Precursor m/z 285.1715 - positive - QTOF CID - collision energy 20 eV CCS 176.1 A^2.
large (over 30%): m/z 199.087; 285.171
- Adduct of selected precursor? [M+H]+
- What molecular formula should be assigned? C16H20N4O
- Structure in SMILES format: Cc1ccccc1-n1ncc(C(=O)NC2CCNC2)c1C
- Name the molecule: 5-methyl-1-(2-methylphenyl)-N-(pyrrolidin-3-yl)-1H-pyrazole-4-carboxamide
